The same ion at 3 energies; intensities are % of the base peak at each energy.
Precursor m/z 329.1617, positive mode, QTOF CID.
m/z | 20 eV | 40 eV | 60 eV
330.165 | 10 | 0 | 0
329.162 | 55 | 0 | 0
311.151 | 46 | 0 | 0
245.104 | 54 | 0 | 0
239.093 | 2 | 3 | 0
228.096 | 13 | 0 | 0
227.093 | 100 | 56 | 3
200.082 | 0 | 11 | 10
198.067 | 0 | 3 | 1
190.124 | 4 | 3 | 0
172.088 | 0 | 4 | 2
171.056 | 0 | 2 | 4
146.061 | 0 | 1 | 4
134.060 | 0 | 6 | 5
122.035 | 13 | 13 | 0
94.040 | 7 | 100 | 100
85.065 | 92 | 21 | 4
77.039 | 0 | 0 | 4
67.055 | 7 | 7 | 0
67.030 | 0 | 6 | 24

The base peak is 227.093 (C12H11N4O+) when the collision energy is low and 94.040 (C4H4N3+) when it is high.
ADDUCT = [M+H]+
FORMULA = C17H20N4O3
SMILES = Cc1ccc(NC(=O)c2nccnc2N)c(OCC2CCCO2)c1
